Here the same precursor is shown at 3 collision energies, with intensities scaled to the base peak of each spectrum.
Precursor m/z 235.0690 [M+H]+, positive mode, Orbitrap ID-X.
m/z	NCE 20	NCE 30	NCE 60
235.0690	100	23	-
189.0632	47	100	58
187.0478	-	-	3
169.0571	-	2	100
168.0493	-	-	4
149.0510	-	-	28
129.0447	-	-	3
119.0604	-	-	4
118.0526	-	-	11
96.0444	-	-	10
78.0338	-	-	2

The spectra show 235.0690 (C9H10F3N2O2+) as the strongest signal at low energy, with 169.0571 (C8H7F2N2+) taking its place at high energy.
FRAGMENTS: 189.0632 C8H8F3N2+; 169.0571 C8H7F2N2+; 149.0510 C8H6FN2+; 118.0526 C7H6N2+
FORMULA: C9H9F3N2O2
NAME: 2-(trifluoromethyl)-5H,6H,7H,8H-imidazo[1,2-a]pyridine-8-carboxylic acid
SMILES: O=C(O)C1CCCn2cc(C(F)(F)F)nc21
